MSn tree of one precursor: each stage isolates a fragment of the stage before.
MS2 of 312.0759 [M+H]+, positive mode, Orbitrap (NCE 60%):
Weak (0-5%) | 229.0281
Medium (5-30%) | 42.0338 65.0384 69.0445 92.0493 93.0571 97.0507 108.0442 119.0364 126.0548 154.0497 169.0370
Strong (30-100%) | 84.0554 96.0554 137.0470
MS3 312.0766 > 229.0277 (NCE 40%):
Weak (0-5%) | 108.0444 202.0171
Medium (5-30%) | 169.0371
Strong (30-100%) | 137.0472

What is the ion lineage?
C11H14N5O4S+ -(C3H5N3)-> C8H9N2O4S+
1. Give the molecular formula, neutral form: C11H13N5O4S
2. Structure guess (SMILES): Cc1ncc(S(=O)(=O)NCc2nncn2C)cc1C(=O)O
